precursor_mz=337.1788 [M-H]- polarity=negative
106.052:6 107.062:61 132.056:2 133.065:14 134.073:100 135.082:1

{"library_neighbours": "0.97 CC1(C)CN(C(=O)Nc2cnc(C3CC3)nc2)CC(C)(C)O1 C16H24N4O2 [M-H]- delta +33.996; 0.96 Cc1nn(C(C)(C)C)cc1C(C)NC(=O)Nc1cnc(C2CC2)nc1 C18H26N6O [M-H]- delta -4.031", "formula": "C18H22N6O", "fragments": "134.073 C7H8N3-; 107.062 C6H7N2-; 106.052 C6H6N2-", "smiles": "O=C(NCc1ccc(N2CCCC2)nc1)Nc1cnc(C2CC2)nc1", "instrument": "Bruker timsTOF Pro 2", "collision_energy": "60 eV", "ccs": "199.1"}
